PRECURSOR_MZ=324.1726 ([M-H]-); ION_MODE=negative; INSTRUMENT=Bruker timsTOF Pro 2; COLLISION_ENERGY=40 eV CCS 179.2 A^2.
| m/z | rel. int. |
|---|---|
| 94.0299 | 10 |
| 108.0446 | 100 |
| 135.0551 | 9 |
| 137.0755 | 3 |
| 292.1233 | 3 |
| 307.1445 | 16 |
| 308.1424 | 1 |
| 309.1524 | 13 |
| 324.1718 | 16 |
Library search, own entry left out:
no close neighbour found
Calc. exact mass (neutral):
325.1790
Formulas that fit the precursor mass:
C11H25ClFN7O (+1.7 ppm), C19H23N3O2 (+2.6 ppm), C13H25F2N3O4 (-4.4 ppm), C15H29ClFNO3 (-6.5 ppm), C9H27N9S2 (-9.9 ppm); 28 CHNOPSFCl formulas within 10 ppm
Provide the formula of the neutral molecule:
C19H23N3O2
Which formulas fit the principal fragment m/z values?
307.1445 C19H19N2O2-; 135.0551 C7H7N2O-; 108.0446 C6H6NO-; 94.0299 C5H4NO-
SMILES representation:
CN(Cc1cccc(=O)[nH]1)C(=O)c1ccc2c(c1)C(CN)CCC2
